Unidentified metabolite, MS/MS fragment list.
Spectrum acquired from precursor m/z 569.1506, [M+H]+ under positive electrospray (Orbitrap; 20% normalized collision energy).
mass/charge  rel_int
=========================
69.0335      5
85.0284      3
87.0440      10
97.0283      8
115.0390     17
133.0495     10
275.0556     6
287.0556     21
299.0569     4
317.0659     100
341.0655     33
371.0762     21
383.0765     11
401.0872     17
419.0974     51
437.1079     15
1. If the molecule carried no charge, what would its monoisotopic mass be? 568.1428
2. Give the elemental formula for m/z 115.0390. C5H7O3+
3. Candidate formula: C25H28O15
4. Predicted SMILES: COc1cc2c(=O)c3c(O)c(C4OC(COC5OCC(O)(CO)C5O)C(O)C(O)C4O)c(O)cc3oc2cc1O
5. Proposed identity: Polygalaxanthone III
6. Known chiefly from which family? Polygalaceae
